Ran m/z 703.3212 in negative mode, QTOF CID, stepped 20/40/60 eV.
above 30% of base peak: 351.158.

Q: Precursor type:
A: [2M-H]-
Q: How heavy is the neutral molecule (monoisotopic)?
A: 352.1648
Q: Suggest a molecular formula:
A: C18H20N6O2
